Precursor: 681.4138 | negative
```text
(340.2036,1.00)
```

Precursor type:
[2M-H]-
Elemental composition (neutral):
C20H27N3O2
Instrument:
Bruker timsTOF Pro 2
Collision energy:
20/40/60 eV combined
CCS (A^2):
262.6
